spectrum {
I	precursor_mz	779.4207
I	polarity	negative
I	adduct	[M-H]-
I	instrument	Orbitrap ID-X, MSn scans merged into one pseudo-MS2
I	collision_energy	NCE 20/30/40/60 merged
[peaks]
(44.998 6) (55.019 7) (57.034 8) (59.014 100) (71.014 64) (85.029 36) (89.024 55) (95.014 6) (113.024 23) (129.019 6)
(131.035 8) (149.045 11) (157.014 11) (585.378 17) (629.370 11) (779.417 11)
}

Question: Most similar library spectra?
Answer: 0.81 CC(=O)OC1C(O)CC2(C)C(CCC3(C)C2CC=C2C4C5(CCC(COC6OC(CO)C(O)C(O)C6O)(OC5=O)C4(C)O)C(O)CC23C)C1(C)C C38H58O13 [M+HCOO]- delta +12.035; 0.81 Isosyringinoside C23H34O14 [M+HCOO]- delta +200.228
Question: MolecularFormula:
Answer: C41H64O14
Question: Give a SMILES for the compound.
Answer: CC1(C)CCC2(C(=O)O)CCC3(C)C(=CCC4C5(C)CCC(OC6OC(C(=O)O)C(OC7OCC(O)C(O)C7O)C(O)C6O)C(C)(C)C5CCC43C)C2C1O
